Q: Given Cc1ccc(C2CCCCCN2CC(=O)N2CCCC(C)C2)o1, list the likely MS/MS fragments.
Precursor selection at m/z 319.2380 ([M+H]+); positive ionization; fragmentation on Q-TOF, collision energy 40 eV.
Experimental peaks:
strong (>30%): 95.0499 96.0812 100.1128 161.0970
medium (5-30%): 79.0547 91.0546 105.0707 109.0656 117.0707 119.0863 128.0622 134.0972 135.0812 143.0854 163.1126 192.1387
